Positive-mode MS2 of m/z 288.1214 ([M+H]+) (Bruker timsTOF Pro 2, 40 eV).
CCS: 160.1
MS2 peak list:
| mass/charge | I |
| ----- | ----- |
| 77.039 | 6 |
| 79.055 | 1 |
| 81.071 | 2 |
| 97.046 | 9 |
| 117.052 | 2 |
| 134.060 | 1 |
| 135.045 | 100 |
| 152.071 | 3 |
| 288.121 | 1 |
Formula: C14H16F3NO2
Smiles: O=C(NCC1(C(F)(F)F)CCC1)c1occ2c1CCC2
